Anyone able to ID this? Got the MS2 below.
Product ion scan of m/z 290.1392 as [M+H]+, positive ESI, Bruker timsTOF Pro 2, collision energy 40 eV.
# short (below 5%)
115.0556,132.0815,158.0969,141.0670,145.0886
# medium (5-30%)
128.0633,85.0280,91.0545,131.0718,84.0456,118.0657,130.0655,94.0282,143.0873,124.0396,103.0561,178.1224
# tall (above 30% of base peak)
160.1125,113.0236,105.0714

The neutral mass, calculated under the [M+H]+ assumption, is 290.1392 - 1.0073 = 289.1319 Da.
10 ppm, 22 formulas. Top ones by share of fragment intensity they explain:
C16H19NO4 +1.8 ppm, 99%
C10H20N5O3P +5.4 ppm, 95%
C9H16FN7O3 +7.1 ppm, 96%
Of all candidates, C16H19NO4 explains the product ions best (+1.8 ppm, RDBE 8).
The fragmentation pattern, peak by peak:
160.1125 C11H14N+, loss of C5H6O4
130.0655 C9H8N+, loss of C7H12O4
128.0633 C10H8+, loss of C6H12NO4
118.0657 C8H8N+, loss of C8H12O4
113.0236 C5H5O3+, loss of C11H15NO
105.0714 C8H9+, loss of C8H11NO4
91.0545 C7H7+, loss of C9H13NO4; benzyl/tropylium
85.0280 C4H5O2+, loss of C12H15NO2
84.0456 C4H6NO+, loss of C12H14O3
Cleaved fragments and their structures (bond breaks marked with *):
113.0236 *C(=O)C1CC1C(=O)O
105.0714 *CC(*)c1ccccc1
91.0545 *C(*)c1ccccc1
85.0280 *C1CC1C(=O)O
Identified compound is 2-(2-methyl-6-phenylmorpholine-4-carbonyl)cyclopropane-1-carboxylic acid; C16H19NO4; N1(C(=O)C2CC2C(=O)O)CC(C)OC(c2ccccc2)C1
